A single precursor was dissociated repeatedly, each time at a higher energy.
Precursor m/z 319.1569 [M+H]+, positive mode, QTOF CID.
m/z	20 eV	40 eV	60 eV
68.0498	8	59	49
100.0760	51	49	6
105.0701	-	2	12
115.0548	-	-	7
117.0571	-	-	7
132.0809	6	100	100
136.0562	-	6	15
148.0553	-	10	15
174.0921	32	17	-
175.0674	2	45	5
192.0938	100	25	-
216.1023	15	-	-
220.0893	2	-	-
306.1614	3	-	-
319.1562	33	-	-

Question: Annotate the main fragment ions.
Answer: 192.0938 C10H11FN3+, 175.0674 C10H8FN2+, 100.0760 C5H10NO+, 68.0498 C4H6N+
Question: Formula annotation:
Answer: C16H19FN4O2
Question: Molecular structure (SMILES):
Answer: COC1CNC(C(=O)Nc2cnn(-c3ccccc3F)c2C)C1
